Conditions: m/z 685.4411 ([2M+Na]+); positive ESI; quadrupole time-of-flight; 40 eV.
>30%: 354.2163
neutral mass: 331.2260
formula: C19H29N3O2
precursor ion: C38H58N6NaO4+
fragments: 354.2163 C19H29N3NaO2+
